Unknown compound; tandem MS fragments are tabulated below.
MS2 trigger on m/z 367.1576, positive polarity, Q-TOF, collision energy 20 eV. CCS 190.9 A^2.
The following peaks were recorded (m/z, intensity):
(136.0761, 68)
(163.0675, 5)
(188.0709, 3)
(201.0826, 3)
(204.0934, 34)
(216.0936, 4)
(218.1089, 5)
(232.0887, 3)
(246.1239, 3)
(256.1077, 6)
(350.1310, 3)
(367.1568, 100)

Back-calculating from [M+H]+, 367.1576 - 1.0073 yields a neutral mass of 366.1503 Da.
formula_candidates=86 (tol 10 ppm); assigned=C20H19FN4O2; error=+3.1 ppm; rdbe=13
Peak-by-peak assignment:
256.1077 C14H14N3O2+, loss of C6H6FN
218.1089 C12H13FN3+, loss of C8H7NO2
204.0934 C11H11FN3+, loss of C9H9NO2
163.0675 C9H8FN2+, loss of C11H12N2O2
136.0761 C8H10NO+, loss of C12H10FN3O
Product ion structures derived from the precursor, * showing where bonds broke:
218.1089 *CCC(*)Nc1cnn(-c2ccccc2F)c1
204.0934 *CC(*)Nc1cnn(-c2ccccc2F)c1
163.0675 *c1cnn(-c2ccccc2F)c1
136.0761 *CN(*)c1ccccc1OC
The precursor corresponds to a C20H19FN4O2 species with structure COc1ccccc1N1CCC(Nc2cnn(-c3ccccc3F)c2)C1=O.
